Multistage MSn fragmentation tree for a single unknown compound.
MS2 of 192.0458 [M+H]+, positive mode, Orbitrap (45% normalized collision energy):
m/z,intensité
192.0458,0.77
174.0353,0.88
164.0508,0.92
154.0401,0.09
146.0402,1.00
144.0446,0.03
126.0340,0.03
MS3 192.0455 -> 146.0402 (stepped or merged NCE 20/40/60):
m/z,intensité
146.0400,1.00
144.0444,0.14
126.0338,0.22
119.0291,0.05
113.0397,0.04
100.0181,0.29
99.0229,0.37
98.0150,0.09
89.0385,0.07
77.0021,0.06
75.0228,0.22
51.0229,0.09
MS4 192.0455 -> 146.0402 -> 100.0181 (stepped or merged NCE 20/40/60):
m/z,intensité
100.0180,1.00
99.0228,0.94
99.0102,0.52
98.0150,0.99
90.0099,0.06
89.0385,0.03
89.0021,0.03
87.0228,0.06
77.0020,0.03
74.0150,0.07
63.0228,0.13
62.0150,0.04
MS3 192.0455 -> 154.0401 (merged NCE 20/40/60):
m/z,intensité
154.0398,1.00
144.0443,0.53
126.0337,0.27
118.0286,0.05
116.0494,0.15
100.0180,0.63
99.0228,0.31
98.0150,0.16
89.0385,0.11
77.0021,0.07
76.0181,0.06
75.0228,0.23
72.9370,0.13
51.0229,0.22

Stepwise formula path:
C10H7FNO2+ -(CH2O2)-> C9H5FN+ -(C2H3F)-> C7H2N+
{"formula": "C10H6FNO2", "smiles": "OC(=O)c1cc(F)cc2cccnc12"}
